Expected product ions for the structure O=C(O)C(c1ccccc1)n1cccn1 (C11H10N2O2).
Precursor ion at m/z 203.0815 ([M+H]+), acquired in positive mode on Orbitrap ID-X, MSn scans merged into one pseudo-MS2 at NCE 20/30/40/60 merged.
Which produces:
{51.0229, 10.7} / {53.0385, 2.5} / {69.0444, 42.7} C3H5N2+ / {77.0384, 11.9} C6H5+ / {79.0540, 100.0} C6H7+ / {95.0489, 20.2} / {105.0445, 3.9} / {107.0489, 44.7} C7H7O+ / {135.0439, 88.3} C8H7O2+ / {157.0759, 7.5} C10H9N2+ / {203.0814, 9.0} C11H11N2O2+
